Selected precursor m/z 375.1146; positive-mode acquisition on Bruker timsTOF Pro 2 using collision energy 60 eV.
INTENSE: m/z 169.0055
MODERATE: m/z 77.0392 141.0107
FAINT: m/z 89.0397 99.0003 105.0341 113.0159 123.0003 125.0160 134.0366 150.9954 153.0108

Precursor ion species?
[M+H]+
What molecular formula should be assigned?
C16H23ClN2O4S
Give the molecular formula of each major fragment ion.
169.0055 C8H6ClO2+, 141.0107 C7H6ClO+, 125.0160 C7H6Cl+, 123.0003 C7H4Cl+, 113.0159 C6H6Cl+, 77.0392 C6H5+
Diagnostic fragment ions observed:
125.0160 = chlorobenzyl; 105.0341 = benzoyl; 77.0392 = phenyl
Identify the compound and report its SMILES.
CCCS(=O)(=O)NC1CCN(Cc2cc(C(=O)O)ccc2Cl)CC1
